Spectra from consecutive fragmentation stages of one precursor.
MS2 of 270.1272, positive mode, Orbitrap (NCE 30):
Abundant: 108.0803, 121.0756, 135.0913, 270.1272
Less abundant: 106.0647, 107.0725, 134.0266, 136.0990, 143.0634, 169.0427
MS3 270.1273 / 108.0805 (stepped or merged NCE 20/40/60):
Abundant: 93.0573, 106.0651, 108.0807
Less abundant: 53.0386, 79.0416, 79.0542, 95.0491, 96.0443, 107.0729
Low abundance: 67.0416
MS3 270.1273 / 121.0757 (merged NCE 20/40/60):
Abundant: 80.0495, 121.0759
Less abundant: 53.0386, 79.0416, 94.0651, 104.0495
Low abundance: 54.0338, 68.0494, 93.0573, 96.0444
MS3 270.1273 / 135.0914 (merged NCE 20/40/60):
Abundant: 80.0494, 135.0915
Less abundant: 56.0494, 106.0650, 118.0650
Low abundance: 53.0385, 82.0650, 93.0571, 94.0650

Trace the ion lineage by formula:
C12H20N3O2S+, minus C5H10N2O2S gives C7H10N+
C12H20N3O2S+, minus C5H11NO2S gives C7H9N2+
C12H20N3O2S+, minus C4H9NO2S gives C8H11N2+
adduct	[M+H]+
formula	C12H19N3O2S
smiles	CC(c1cccnc1)N(C)S(=O)(=O)N1CCCC1
name	N-methyl-N-[1-(pyridin-3-yl)ethyl]pyrrolidine-1-sulfonamide
